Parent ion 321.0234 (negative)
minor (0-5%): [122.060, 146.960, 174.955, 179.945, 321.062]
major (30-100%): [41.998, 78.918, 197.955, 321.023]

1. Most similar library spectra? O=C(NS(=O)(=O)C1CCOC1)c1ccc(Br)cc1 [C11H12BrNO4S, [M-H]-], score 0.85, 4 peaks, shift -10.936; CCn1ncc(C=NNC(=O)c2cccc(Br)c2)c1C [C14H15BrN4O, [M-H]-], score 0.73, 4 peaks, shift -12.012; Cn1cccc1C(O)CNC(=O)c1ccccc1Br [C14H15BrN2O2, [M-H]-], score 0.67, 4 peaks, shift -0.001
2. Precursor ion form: [M-H]-
3. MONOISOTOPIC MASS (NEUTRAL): 322.0317
4. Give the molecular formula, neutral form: C14H15BrN2O2
5. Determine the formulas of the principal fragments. 197.955 C7H5BrNO-, 78.918 Br-, 41.998 CNO-
6. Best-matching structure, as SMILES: O=C(NC1CC(=O)N(C2CC2)C1)c1ccc(Br)cc1
7. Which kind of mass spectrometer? Orbitrap ID-X
8. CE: NCE 20/30/45/60 merged
